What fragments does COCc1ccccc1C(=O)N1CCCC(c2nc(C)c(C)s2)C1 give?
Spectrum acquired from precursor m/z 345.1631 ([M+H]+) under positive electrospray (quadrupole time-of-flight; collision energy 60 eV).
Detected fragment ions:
| Mass | RelativeIntensity | ion |
| :-: | :-: | :-: |
| 91.054 | 100 | C7H7+ |
| 119.050 | 45 | C8H7O+ |
| 149.060 | 21 | C9H9O2+ |
| 126.038 | 12 | C6H8NS+ |
| 146.060 | 10 | C9H8NO+ |
| 164.054 | 6 | C9H10NS+ |
| 151.046 | 5 | C8H9NS+ |
| 86.018 | 4 |  |
| 165.061 | 4 | C9H11NS+ |
| 152.053 | 4 | C8H10NS+ |
